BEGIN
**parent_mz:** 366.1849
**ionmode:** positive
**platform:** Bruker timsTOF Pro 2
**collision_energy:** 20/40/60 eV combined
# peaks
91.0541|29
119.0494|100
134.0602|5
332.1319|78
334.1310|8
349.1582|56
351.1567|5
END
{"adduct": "[M+NH4]+", "fragments": "349.1582 C18H25N2O3S+, 332.1319 C18H22NO3S+, 119.0494 C8H7O+", "neutral_losses": "H3N (ammonia from the adduct) to 349.1582", "diagnostic_ions": "91.0541 = benzyl/tropylium", "formula": "C18H24N2O3S", "smiles": "CC1(C)C2CCC13CS(=O)(=O)N(Cc1cccc(C(N)=O)c1)C3C2"}
